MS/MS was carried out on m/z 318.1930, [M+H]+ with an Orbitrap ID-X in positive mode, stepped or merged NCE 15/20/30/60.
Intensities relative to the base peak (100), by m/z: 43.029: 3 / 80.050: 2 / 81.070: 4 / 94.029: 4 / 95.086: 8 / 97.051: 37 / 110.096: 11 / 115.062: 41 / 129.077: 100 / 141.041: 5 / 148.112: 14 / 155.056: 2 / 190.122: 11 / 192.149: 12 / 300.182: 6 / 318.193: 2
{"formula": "C16H23N5O2", "groups": "amide; methoxy", "smiles": "COCc1nc(NC(=O)CC2(n3cccc3)CCCCC2)n[nH]1"}
